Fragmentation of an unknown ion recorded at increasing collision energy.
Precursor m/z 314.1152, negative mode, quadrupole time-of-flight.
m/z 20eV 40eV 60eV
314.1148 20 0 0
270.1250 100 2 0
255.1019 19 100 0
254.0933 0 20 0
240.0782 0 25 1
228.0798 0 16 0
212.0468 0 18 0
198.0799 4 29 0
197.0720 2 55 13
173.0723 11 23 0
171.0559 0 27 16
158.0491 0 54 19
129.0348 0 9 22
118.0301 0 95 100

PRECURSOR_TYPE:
[M-H]-
Exercise: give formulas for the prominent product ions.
270.1250 C15H16N3O2-; 254.0933 C14H12N3O2-; 240.0782 C13H10N3O2-; 228.0798 C12H10N3O2-; 212.0468 C11H6N3O2-; 173.0723 C10H9N2O-; 171.0559 C10H7N2O-; 158.0491 C9H6N2O-
MolecularFormula:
C16H17N3O4
Can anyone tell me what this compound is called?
2-{N-cyclopropyl-1-[3-(4-methoxyphenyl)-1H-pyrazol-5-yl]formamido}acetic acid
In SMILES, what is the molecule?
COc1ccc(-c2cc(C(=O)N(CC(=O)O)C3CC3)[nH]n2)cc1
